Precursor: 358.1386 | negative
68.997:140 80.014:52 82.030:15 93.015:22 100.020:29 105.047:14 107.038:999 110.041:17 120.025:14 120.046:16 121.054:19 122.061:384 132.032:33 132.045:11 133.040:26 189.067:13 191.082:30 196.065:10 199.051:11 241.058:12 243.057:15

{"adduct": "[M-H]-", "candidate_formulas": "C16H20F3N3O3 (+0.6 ppm), C13H25Cl2F2N5 (+1.0 ppm), C10H22FN5O8 (+1.8 ppm); 71 CHNOPSFCl formulas within 10 ppm", "formula": "C16H20F3N3O3", "fragments": "132.032 C7H4N2O-, 122.061 C7H8NO-, 107.038 C6H5NO-, 80.014 C4H2NO-, 68.997 CF3-", "smiles": "COc1cc(C(=O)NC2CCC(C(F)(F)F)N(C(C)=O)C2)cc(C)n1", "name": "N-[1-acetyl-6-(trifluoromethyl)piperidin-3-yl]-2-methoxy-6-methylpyridine-4-carboxamide", "instrument": "Bruker timsTOF Pro 2", "collision_energy": "60 eV", "ccs": "186.0"}
